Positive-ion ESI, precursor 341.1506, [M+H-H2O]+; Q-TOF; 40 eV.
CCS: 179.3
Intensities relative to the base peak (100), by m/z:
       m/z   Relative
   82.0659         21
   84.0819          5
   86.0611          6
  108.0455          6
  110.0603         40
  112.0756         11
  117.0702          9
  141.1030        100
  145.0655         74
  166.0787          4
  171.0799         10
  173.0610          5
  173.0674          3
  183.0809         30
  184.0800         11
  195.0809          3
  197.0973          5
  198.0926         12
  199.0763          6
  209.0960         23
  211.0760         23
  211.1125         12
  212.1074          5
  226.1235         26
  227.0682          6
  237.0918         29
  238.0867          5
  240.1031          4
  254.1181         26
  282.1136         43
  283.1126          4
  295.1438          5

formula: C19H22N2O5
smiles: CNC(=O)C1CCC(C(=O)O)N(C(=O)Cc2coc3cc(C)ccc23)C1
